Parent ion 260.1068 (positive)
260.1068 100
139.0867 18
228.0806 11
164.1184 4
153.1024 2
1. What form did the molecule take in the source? [M+H]+
2. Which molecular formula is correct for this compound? C10H17N3O3S
3. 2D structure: CCNS(=O)(=O)c1cc(NCCOC)ccn1
4. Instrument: Orbitrap ID-X
5. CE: 20% (normalized)
